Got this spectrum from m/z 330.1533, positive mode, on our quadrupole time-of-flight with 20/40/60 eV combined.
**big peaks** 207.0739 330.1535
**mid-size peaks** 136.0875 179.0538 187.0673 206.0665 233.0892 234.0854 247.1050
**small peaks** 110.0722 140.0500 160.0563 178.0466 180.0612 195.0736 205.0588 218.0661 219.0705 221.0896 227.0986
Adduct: [M+H]+
Formula: C17H17F2N5
Name: 7,8-difluoro-2-methyl-4-[2-(4-methyl-4H-1,2,4-triazol-3-yl)pyrrolidin-1-yl]quinoline
Smiles: Cc1cc(N2CCCC2c2nncn2C)c2ccc(F)c(F)c2n1
